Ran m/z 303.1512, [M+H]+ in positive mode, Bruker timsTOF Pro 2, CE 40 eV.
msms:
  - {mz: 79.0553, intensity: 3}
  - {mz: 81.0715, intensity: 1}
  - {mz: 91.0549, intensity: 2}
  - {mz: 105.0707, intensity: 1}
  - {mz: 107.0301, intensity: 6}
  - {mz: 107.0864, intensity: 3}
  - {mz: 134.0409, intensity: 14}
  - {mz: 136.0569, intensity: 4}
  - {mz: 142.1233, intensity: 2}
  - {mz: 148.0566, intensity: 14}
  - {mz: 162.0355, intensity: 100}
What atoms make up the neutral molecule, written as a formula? C17H19FN2O2. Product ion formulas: 162.0355 C9H5FNO+, 136.0569 C8H7FN+, 134.0409 C8H5FN+. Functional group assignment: amide, benzene ring, indole, aryl fluoride. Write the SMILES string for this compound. O=C(NCC12CCCC1OCC2)c1cc2c(F)cccc2[nH]1.
